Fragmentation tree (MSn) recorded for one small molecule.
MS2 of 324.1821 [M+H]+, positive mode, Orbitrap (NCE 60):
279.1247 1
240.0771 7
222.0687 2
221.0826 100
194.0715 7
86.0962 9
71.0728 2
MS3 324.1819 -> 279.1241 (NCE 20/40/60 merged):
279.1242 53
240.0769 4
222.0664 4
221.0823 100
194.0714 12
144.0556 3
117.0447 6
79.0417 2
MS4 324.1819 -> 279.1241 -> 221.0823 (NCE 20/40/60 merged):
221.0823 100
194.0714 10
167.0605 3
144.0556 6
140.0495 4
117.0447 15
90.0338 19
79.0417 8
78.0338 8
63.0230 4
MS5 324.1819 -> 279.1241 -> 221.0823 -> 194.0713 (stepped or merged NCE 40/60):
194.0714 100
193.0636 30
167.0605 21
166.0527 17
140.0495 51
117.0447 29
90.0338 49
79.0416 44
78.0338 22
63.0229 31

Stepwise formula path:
C18H22N5O+ -(C2H7N)-> C16H15N4O+ -(C3H6O)-> C13H9N4+ -(CHN)-> C12H8N3+
FORMULA: C18H21N5O
SMILES: CC(CN(C)C)NC(=O)c1cccc2[nH]c(-c3ccncc3)nc12
